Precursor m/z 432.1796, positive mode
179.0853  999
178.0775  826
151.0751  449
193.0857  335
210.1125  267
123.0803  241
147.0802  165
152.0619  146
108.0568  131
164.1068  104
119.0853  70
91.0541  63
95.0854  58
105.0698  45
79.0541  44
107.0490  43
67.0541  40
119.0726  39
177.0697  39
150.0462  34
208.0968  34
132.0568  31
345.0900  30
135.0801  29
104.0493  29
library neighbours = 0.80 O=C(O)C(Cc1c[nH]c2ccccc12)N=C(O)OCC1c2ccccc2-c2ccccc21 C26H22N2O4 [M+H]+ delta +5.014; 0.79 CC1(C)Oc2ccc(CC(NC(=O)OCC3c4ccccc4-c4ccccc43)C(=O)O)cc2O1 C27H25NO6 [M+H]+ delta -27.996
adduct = [M+H]+
candidate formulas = C15H27ClN9O2P (+2.2 ppm), C26H25NO5 (-2.2 ppm), C15H26F4N5O3P (+3.2 ppm), C18H32ClF2NO4S (+3.4 ppm), C16H34NO8PS (-4.5 ppm); 76 CHNOPSFCl formulas within 5 ppm
formula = C26H25NO5
class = Carboxylic acids and derivatives
smiles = Cc1cc(O)cc(C)c1CC(NC(=O)OCC1c2ccccc2-c2ccccc21)C(=O)O
name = Fmoc-D-2,6-Dimethyltyrosine
instrument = Orbitrap ID-X, MSn scans merged into one pseudo-MS2
collision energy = NCE 15/20/40/45/60 merged
